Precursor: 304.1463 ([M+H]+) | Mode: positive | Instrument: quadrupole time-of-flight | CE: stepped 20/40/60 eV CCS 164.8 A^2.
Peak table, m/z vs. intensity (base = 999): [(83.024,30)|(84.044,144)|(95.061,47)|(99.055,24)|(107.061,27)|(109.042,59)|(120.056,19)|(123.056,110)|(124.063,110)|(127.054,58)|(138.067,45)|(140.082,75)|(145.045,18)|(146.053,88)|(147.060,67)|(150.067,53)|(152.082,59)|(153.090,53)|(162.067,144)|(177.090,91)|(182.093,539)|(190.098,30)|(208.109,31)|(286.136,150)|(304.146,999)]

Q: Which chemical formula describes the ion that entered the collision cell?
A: C16H19FN3O2+
Q: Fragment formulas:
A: 286.136 C16H17FN3O+; 182.093 C8H12N3O2+; 147.060 C10H8F+; 146.053 C10H7F+; 140.082 C6H10N3O+; 124.063 C6H8N2O+; 123.056 C6H7N2O+; 84.044 C4H6NO+
Q: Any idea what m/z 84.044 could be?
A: C4H6NO+
Q: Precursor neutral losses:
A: H2O (water) to 286.136
Q: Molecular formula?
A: C16H18FN3O2
Q: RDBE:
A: 9
Q: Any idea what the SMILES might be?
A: COc1cc(C)nc(N2CC(O)CC2c2ccc(F)cc2)n1
